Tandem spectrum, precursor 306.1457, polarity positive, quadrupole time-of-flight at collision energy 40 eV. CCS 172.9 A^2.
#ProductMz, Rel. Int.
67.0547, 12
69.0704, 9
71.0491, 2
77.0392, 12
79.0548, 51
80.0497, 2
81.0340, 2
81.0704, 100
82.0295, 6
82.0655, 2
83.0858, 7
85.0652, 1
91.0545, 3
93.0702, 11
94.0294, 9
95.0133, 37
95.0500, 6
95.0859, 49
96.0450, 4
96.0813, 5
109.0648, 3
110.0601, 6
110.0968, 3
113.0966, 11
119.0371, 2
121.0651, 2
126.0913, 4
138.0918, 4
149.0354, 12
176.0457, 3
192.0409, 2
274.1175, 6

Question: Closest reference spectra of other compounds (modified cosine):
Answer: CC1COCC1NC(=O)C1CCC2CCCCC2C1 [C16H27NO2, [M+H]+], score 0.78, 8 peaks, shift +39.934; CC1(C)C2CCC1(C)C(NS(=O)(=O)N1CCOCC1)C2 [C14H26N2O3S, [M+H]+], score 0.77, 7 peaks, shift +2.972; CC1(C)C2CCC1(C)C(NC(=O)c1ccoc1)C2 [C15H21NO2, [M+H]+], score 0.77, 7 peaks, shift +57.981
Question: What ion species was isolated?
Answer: [M+H]+
Question: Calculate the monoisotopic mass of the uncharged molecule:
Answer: 305.1376
Question: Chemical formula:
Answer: C15H19N3O4
Question: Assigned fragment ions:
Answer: 149.0354 C7H5N2O2+, 95.0859 C7H11+, 81.0704 C6H9+, 79.0548 C6H7+, 67.0547 C5H7+
Question: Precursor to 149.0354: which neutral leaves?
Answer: C8H15NO2
Question: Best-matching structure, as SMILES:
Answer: C=CC(C)(CCOC)C(=O)NCc1noc(-c2ccco2)n1
